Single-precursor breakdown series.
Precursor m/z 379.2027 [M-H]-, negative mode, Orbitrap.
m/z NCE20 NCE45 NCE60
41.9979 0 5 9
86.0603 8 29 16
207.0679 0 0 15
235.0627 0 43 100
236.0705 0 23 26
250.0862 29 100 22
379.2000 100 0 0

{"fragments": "250.0862 C16H12NO2-, 86.0603 C4H8NO-", "formula": "C23H28N2O3", "smiles": "CCCC(=O)NCC(c1ccc(OCC)c(OC)c1)c1c[nH]c2ccccc12", "name": "N-[2-(4-ethoxy-3-methoxyphenyl)-2-(1H-indol-3-yl)ethyl]butanamide"}
